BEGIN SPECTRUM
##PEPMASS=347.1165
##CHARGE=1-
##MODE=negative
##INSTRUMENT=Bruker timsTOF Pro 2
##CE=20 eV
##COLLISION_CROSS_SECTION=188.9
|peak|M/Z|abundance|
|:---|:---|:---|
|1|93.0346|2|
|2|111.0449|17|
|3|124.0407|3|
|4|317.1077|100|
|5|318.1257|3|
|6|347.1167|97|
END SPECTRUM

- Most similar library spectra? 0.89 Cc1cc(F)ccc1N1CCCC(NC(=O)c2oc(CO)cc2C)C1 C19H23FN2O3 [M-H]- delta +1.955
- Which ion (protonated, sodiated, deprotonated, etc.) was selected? [M-H]-
- Which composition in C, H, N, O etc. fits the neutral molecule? C18H21ClN2O3
- Elucidated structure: Cc1cc(CO)oc1C(=O)NC1CCCN(c2ccccc2Cl)C1
